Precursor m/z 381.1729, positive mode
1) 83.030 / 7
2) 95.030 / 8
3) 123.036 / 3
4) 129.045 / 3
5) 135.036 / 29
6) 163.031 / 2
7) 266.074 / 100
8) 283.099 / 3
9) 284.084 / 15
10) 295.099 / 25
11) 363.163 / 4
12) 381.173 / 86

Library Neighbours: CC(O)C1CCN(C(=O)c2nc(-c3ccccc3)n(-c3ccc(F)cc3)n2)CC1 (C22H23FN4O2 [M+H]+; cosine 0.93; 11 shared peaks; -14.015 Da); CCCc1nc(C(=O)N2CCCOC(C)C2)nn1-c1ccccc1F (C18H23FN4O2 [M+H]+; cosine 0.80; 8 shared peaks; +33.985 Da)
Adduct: [M+H]+
Candidate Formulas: C21H21FN4O2 (+2.0 ppm), C13H20N10O4 (-3.4 ppm), C22H30Cl2O (-4.6 ppm), C15H29ClF4N2S (-5.2 ppm), C14H18F2N10O (+6.1 ppm); 94 CHNOPSFCl formulas within 10 ppm
Formula: C21H21FN4O2
Fragments: 363.163 C21H20FN4O+; 295.099 C16H12FN4O+; 284.084 C15H11FN3O2+; 283.099 C15H12FN4O+; 266.074 C15H9FN3O+; 95.030 C6H4F+
Smiles: CC(C)(O)C1CN(C(=O)c2nc(-c3ccccc3)n(-c3ccc(F)cc3)n2)C1
Instrument: Bruker timsTOF Pro 2
Collision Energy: 20/40/60 eV combined
Ccs: 195.7
